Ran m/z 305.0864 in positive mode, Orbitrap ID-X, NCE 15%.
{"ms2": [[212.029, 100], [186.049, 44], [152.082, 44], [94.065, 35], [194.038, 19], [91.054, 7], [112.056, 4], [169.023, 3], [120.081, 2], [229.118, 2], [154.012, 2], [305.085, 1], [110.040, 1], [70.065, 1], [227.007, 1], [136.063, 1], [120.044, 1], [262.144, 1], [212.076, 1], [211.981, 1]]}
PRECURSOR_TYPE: [M+H]+
Formula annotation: C14H13FN4OS
Major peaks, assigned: 212.029 C8H7FN3OS+; 194.038 C8H8N3OS+; 186.049 C7H9FN3S+; 152.082 C7H10N3O+; 112.056 C6H7FN+; 94.065 C6H8N+
Annotated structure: c1(NC(=O)NNC(=S)Nc2ccc(F)cc2)ccccc1
Which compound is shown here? 2-{[(4-fluorophenyl)amino]carbonothioyl}-N-phenylhydrazinecarboxamide
